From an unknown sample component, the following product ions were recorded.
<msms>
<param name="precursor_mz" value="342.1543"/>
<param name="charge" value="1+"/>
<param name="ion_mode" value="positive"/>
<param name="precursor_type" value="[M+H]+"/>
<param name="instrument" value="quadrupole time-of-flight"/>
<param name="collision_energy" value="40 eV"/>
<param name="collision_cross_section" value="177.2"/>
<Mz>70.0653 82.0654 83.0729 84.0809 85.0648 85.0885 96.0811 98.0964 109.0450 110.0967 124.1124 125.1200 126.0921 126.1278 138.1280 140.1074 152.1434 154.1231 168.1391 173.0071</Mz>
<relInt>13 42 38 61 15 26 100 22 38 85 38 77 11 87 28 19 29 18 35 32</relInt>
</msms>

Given [M+H]+, one obtains M = 342.1543 - 1.0073 = 341.1470 Da.
At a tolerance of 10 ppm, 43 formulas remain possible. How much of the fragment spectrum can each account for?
C12H19F4N5O2 -1.4 ppm, 96%
C15H18F3N5O +2.0 ppm, 100%
C17H24FNO3S +2.7 ppm, 100%
C11H25FN5O2PS +5.8 ppm, 100%
C10H21F2N7O2S +7.2 ppm, 100%
Fragment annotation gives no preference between C17H24FNO3S and C15H18F3N5O; C17H24FNO3S is the formula (+2.7 ppm, RDBE 6).
Formulas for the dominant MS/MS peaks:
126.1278 C8H16N+, loss of C9H9FO3S
125.1200 C8H15N+, loss of C9H10FO3S
124.1124 C8H14N+, loss of C9H11FO3S
110.0967 C7H12N+, loss of C10H13FO3S
109.0450 C7H6F+, loss of C10H19NO3S; fluorobenzyl
96.0811 C6H10N+, loss of C11H15FO3S
84.0809 C5H10N+, loss of C12H15FO3S; tetrahydropyridinium (piperidine type)
83.0729 C5H9N+, loss of C12H16FO3S
82.0654 C5H8N+, loss of C12H17FO3S
Here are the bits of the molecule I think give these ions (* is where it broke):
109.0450 *c1cccc(C)c1F
84.0809 *C1CCN(*)CC1
83.0729 *C1CCN(*)CC1
82.0654 *C1CCN(*)CC1
Correct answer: Cc1cccc(S(=O)(=O)N2CCC(C3CCCOC3)CC2)c1F with formula C17H24FNO3S
Configuration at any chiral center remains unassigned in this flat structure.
